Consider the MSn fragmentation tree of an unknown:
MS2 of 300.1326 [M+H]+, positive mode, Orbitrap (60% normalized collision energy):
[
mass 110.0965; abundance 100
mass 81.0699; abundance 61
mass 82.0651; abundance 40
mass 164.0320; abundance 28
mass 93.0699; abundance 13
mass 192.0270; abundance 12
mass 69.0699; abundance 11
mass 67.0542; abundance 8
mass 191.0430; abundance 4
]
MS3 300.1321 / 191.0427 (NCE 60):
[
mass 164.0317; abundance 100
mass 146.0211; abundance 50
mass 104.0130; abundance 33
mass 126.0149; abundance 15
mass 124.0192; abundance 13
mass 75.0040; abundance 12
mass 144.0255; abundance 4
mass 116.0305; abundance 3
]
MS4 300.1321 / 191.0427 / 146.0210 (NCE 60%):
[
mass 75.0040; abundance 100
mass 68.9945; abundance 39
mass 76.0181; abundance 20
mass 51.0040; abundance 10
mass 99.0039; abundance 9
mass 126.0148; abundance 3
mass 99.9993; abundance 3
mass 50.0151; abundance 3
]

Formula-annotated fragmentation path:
C14H17F3N3O+, minus C7H11N gives C7H6F3N2O+, minus CH3NO gives C6H3F3N+
Question: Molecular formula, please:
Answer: C14H16F3N3O
Question: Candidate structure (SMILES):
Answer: O=C(NC12CCCC1NCC2)c1cc(C(F)(F)F)ccn1
Question: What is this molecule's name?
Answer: N-{octahydrocyclopenta[b]pyrrol-3a-yl}-4-(trifluoromethyl)pyridine-2-carboxamide
